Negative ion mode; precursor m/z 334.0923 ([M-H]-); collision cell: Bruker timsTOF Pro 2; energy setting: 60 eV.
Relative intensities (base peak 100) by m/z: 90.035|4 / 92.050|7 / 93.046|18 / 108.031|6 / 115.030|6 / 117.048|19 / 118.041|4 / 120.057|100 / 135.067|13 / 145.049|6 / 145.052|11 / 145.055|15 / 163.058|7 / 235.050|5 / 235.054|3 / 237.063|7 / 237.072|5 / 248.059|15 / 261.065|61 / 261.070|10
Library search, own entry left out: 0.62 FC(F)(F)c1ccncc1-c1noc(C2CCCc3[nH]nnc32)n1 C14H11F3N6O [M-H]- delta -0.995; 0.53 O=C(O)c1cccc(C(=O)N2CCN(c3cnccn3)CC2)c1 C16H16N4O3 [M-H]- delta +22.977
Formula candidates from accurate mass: C15H12F3N5O (+0.5 ppm), C15H15F2N5S (-6.1 ppm), C11H23ClFNO5S (+7.8 ppm); 72 CHNOPSFCl formulas within 10 ppm
Molecular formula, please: C15H12F3N5O
Which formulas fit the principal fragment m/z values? 237.063 C12H8F3N2-, 235.050 C12H6F3N2-, 120.057 C6H6N3-, 115.030 C7H3N2-, 93.046 C5H5N2-
Inferred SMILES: FC(F)(F)c1cccc(-c2noc(C3CCCc4[nH]nnc43)n2)c1
